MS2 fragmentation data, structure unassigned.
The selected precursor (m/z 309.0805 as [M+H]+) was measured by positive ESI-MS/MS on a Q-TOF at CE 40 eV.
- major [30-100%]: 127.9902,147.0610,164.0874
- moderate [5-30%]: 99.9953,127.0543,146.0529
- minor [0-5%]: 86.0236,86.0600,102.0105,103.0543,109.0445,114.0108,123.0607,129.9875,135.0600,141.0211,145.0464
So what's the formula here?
C15H14ClFN2O2
Candidate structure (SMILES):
O=C(c1cc(Cl)c[nH]1)N1CC(O)CC1c1cccc(F)c1
